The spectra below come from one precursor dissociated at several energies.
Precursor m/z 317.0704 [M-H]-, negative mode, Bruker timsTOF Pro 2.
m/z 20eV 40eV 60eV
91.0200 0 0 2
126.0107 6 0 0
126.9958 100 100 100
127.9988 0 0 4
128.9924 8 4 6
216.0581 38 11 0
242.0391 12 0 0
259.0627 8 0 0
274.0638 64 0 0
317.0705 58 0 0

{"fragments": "274.0638 C15H13ClNO2-, 242.0391 C14H9ClNO-, 216.0581 C13H11ClN-, 126.9958 C6H4ClO-", "formula": "C16H15ClN2O3", "smiles": "C(C(N)=O)c1ccccc1NC(=O)COc1ccc(Cl)cc1"}
